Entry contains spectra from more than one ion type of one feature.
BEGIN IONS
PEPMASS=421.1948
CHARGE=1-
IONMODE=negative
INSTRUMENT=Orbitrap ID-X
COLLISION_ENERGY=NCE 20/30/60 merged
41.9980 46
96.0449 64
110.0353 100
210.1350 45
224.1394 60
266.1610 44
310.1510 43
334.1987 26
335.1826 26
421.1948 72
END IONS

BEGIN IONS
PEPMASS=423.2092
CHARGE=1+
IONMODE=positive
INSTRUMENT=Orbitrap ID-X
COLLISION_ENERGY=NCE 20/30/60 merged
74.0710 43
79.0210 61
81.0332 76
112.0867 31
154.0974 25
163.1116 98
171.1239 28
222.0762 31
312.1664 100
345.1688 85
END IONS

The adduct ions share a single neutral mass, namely 422.2021 from 421.1948 as [M-H]-; 422.2019 from 423.2092 as [M+H]+.
1. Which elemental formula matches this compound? C17H26N8O5
2. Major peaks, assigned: from the [M-H]- precursor, 266.1610 C12H20N5O2-; 224.1394 C11H18N3O2-; 110.0353 C4H4N3O-; 96.0449 C5H6NO-; 41.9980 CNO-
3. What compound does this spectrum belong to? Blasticidin S
4. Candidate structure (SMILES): C(C(=O)NC1C=CC(n2ccc(N)nc2=O)OC1C(=O)O)C(N)CCN(C)C(=N)N
5. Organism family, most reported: Streptomycetaceae
